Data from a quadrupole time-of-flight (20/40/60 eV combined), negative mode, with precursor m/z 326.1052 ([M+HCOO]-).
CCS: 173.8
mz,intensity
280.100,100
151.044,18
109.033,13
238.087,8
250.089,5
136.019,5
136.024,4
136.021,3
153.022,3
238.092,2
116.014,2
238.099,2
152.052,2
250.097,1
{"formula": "C14H16FNO4", "smiles": "CC(=O)Nc1ccc(F)c(C(=O)OCC2(C)COC2)c1"}
